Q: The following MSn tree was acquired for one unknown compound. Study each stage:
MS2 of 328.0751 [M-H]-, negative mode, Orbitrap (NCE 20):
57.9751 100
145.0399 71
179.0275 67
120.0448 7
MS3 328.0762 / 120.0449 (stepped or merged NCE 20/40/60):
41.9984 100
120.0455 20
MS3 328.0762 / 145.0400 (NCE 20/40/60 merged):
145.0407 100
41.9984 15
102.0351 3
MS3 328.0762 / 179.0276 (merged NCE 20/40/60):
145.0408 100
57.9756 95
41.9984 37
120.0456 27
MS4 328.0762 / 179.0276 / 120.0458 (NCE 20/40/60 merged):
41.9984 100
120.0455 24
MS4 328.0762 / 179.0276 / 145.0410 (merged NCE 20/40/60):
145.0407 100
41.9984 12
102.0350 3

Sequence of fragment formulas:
C16H14N3O3S-, minus C9H8N2O2S gives C7H6NO-
C16H14N3O3S-, minus C8H9NO2S gives C8H5N2O-
C16H14N3O3S-, minus C8H7NO2 gives C8H7N2OS-, minus CHNS gives C7H6NO-
C16H14N3O3S-, minus C8H7NO2 gives C8H7N2OS-, minus H2S gives C8H5N2O-
Anyone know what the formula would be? C16H15N3O3S
Connectivity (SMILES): COc1cccc(NC(=O)NC(=S)NC(=O)c2ccccc2)c1
